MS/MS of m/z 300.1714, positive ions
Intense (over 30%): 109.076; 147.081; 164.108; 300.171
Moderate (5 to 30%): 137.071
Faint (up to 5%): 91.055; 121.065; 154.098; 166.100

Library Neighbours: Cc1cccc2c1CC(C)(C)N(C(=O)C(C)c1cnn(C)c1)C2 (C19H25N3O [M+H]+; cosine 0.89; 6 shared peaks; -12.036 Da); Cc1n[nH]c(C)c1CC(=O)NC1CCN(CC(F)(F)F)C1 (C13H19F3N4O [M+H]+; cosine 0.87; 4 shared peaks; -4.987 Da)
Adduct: [M+H]+
Candidate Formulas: C14H22FN3O3 (-1.3 ppm), C8H23FN7O2P (+2.1 ppm), C17H21N3O2 (+2.5 ppm), C9H25N5O4S (+4.7 ppm), C12H27FNO4P (-6.9 ppm); 22 CHNOPSFCl formulas within 10 ppm
Formula: C17H21N3O2
Precursor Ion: C17H22N3O2+
Fragments: 164.108 C10H14NO+, 154.098 C7H12N3O+, 147.081 C10H11O+, 137.071 C7H9N2O+, 109.076 C6H9N2+
Rdbe: 9
Smiles: COc1cccc(C2CC2NC(=O)Cc2c(C)n[nH]c2C)c1
Name: rac-2-(3,5-dimethyl-1H-pyrazol-4-yl)-N-[(1R,2S)-2-(3-methoxyphenyl)cyclopropyl]acetamide
Instrument: Bruker timsTOF Pro 2
Collision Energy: 20 eV
Ccs: 178.8
